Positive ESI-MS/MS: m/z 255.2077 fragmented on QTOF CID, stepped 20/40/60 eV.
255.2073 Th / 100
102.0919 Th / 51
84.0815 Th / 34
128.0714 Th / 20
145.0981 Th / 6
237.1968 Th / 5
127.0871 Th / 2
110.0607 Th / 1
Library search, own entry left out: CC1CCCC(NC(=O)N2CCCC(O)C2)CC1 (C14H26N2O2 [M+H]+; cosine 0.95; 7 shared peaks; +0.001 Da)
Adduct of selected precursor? [M+H]+
Formula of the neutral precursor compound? C14H26N2O2
Which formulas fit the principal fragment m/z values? 128.0714 C6H10NO2+, 102.0919 C5H12NO+, 84.0815 C5H10N+
Neutral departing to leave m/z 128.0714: C8H17N
Telltale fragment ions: 84.0815 = tetrahydropyridinium (piperidine type)
Any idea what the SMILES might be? CC(C)(C)C1CC(NC(=O)N2CCC(O)CC2)C1
